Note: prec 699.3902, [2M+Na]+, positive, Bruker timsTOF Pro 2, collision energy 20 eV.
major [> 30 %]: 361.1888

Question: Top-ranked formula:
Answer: C21H26N2O2
